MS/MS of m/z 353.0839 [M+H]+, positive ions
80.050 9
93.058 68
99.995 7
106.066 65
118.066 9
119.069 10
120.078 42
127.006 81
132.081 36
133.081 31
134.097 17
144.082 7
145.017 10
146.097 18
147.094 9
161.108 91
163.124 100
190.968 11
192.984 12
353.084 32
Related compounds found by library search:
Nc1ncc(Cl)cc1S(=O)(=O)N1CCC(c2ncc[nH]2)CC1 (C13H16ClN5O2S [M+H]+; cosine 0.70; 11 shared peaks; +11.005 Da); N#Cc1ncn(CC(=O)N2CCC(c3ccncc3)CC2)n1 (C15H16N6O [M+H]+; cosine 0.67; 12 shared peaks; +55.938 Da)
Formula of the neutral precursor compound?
C15H17ClN4O2S
Which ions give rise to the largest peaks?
163.124 C10H15N2+; 161.108 C10H13N2+; 127.006 C5H4ClN2+; 106.066 C7H8N+; 93.058 C6H7N+
List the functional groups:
sulfonamide; pyridine; pyrrolidine; aryl chloride
Q: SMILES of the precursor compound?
Nc1ncc(Cl)cc1S(=O)(=O)N1CCC(Cc2ccncc2)C1
MS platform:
Bruker timsTOF Pro 2
Collision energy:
40 eV
CCS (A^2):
178.3
